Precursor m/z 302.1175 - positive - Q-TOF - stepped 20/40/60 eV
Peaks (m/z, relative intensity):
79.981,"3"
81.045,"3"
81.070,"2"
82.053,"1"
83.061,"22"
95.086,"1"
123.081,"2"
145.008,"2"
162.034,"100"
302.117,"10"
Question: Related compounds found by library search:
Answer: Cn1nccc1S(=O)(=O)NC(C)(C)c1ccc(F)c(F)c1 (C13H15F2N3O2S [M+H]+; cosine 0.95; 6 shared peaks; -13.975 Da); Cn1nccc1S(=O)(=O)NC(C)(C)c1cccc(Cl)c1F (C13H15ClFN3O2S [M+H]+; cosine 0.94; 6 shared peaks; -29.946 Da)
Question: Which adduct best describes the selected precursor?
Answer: [M+H]+
Question: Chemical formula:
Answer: C12H19N3O4S
Question: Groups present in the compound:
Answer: carboxylic acid; sulfonamide; pyrazole
Question: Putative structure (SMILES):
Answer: Cn1nccc1S(=O)(=O)NC1(CC(=O)O)CCCCC1
